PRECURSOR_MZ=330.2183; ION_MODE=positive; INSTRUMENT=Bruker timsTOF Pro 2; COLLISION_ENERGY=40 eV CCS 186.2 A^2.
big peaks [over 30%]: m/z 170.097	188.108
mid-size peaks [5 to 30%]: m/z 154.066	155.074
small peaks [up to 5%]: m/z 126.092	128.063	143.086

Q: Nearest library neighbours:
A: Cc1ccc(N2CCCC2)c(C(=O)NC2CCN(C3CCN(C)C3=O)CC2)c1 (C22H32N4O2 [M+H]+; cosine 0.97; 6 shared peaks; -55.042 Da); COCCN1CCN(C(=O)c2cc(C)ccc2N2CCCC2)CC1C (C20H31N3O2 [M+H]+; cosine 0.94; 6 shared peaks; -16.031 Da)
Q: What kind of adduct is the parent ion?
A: [M+H]+
Q: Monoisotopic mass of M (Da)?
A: 329.2103
Q: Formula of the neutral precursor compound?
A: C19H27N3O2
Q: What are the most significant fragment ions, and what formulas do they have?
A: 188.108 C12H14NO+; 170.097 C12H12N+; 155.074 C11H9N+; 154.066 C11H8N+; 143.086 C11H11+
Q: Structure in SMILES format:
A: Cc1ccc(N2CCCC2)c(C(=O)NC2CCC(=O)NC2(C)C)c1
Q: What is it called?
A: N-(2,2-dimethyl-6-oxopiperidin-3-yl)-5-methyl-2-(pyrrolidin-1-yl)benzamide
